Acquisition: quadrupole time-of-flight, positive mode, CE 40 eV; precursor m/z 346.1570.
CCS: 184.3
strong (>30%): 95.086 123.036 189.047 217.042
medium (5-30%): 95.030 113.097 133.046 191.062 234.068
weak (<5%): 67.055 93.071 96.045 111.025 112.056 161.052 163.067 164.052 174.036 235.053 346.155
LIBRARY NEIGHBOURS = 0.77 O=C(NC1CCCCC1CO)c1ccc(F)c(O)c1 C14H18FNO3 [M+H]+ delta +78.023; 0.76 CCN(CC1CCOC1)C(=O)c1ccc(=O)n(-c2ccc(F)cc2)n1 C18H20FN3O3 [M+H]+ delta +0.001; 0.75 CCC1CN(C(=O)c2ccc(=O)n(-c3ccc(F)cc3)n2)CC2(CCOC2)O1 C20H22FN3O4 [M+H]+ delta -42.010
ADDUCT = [M+H]+
NEUTRAL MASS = 345.1489
CANDIDATE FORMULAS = C18H20FN3O3 (+2.5 ppm), C12H22F3N3O5 (-4.1 ppm), C16H20ClN7 (+8.3 ppm); 58 CHNOPSFCl formulas within 10 ppm
FORMULA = C18H20FN3O3
GROUPS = amide, benzene ring, aryl fluoride
SMILES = CC1(CNC(=O)c2ccc(=O)n(-c3ccccc3F)n2)CCCCO1
